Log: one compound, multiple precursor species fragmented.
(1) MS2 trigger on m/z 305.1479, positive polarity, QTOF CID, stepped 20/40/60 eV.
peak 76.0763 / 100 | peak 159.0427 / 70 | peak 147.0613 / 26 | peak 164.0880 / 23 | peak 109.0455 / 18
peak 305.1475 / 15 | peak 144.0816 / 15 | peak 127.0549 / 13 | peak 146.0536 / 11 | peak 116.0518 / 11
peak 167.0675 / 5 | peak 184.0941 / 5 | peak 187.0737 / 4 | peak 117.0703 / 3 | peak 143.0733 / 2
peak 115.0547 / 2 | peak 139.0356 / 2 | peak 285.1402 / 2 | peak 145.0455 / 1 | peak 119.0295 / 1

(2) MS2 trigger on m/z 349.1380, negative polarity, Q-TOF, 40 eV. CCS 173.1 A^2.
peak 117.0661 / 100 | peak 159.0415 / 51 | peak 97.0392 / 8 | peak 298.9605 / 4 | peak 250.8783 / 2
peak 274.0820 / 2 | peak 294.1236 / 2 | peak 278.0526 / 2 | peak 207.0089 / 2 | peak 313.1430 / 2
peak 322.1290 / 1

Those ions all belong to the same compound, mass 304.1406 from 305.1479 as [M+H]+, 304.1398 from 349.1380 as [M+HCOO]-.
{"formula": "C14H19F3N2O2", "fragments": "from the [M+H]+ precursor, 187.0737 C10H10F3+, 159.0427 C8H6F3+, 117.0703 C9H9+, 76.0763 C3H10NO+", "smiles": "CC(CO)NC(=O)NC(C)Cc1ccccc1C(F)(F)F"}
